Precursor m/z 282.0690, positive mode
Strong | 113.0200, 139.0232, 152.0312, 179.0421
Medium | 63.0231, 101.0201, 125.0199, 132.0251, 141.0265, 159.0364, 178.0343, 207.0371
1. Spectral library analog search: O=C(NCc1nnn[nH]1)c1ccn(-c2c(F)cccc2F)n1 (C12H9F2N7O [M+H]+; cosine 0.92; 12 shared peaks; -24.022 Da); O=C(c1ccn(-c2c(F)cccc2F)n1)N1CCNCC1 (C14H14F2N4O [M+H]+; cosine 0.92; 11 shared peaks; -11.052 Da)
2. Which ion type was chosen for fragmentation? [M+H]+
3. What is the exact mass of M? 281.0612
4. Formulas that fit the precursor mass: C7H12F5N3OS (-1.4 ppm), C12H9F2N3O3 (+1.9 ppm), C15H11N3OS (-2.0 ppm), C8H13F5NO2P (+4.7 ppm), C6H11F4N3O5 (-6.3 ppm); 39 CHNOPSFCl formulas within 10 ppm
5. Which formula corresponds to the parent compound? C12H9F2N3O3
6. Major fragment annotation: 207.0371 C10H5F2N2O+, 179.0421 C9H5F2N2+, 178.0343 C9H4F2N2+, 113.0200 C6H3F2+
7. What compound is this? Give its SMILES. O=C(O)CNC(=O)c1ccn(-c2c(F)cccc2F)n1
8. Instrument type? Bruker timsTOF Pro 2
9. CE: 60 eV
10. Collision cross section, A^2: 159.4
